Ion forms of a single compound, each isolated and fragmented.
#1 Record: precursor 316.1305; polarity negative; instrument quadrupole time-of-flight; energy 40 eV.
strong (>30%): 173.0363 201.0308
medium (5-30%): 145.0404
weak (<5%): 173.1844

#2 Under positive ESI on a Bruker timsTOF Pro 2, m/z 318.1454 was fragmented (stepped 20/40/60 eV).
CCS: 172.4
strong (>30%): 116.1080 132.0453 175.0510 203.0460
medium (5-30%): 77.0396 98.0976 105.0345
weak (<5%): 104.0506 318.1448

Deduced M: 317.1378 from 316.1305 as [M-H]-, 317.1381 from 318.1454 as [M+H]+.
formula: C16H19N3O4
fragments: from the [M-H]- precursor, 201.0308 C10H5N2O3-; 173.0363 C9H5N2O2-; 145.0404 C8H5N2O-
smiles: CC1CN(C(=O)Cn2c(=O)[nH]c(=O)c3ccccc32)CCC1O
name: 1-[2-(4-hydroxy-3-methylpiperidin-1-yl)-2-oxoethyl]-1,2,3,4-tetrahydroquinazoline-2,4-dione
